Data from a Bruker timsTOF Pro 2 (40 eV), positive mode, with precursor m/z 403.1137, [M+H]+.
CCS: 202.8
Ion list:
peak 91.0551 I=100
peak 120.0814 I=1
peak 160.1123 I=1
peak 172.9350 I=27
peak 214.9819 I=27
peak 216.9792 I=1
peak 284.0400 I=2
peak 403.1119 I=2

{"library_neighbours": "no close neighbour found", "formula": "C19H23BrN4O", "fragments": "214.9819 C7H8BrN2O+, 172.9350 C4H2BrN2O+, 91.0551 C7H7+", "diagnostic_ions": "91.0551 = benzyl/tropylium", "smiles": "CC(C)n1cc(Br)c(C(=O)N2CC3(CN(Cc4ccccc4)C3)C2)n1"}
